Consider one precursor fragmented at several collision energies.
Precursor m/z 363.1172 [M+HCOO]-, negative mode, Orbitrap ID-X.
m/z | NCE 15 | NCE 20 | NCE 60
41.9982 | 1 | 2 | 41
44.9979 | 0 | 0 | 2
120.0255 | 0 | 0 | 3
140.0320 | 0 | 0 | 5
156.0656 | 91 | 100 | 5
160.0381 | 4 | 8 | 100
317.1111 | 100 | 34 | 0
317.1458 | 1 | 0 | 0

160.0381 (C7H5F3N-) becomes the base peak at high energy, while 317.1111 (C14H16F3N2O3-) holds that role at low energy.
- For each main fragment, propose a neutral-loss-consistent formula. 317.1111 C14H16F3N2O3-; 160.0381 C7H5F3N-; 41.9982 CNO-
- Molecular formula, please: C14H17F3N2O3
- Output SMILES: C(NC(=O)Nc1ccccc1C(F)(F)F)C1(O)CCOCC1
